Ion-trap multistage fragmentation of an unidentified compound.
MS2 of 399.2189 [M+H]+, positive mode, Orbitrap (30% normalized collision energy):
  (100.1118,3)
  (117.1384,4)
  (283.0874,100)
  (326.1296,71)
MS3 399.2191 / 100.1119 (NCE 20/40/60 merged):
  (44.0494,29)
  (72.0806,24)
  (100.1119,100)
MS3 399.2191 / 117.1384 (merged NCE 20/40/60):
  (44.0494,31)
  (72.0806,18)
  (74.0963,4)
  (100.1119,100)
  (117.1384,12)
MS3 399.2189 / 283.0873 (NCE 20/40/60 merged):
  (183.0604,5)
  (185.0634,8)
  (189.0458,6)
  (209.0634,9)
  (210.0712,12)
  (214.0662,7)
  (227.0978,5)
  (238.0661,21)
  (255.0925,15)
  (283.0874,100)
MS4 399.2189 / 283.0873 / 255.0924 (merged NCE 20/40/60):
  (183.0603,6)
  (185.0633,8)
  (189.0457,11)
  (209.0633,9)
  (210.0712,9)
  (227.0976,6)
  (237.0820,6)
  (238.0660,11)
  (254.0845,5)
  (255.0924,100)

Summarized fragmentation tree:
C22H28FN4O2+, minus C16H14FN3O2 gives C6H14N+
C22H28FN4O2+, minus C16H11FN2O2 gives C6H17N2+
C22H28FN4O2+, minus C6H16N2 gives C16H12FN2O2+, minus CO gives C15H12FN2O+
Which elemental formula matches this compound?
C22H27FN4O2
Elucidated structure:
Cc1c(C=C2C(=O)Nc3ccc(F)cc32)[nH]c(C)c1C(=O)NCCN(CC)CC
Exam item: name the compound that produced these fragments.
Sunitinib
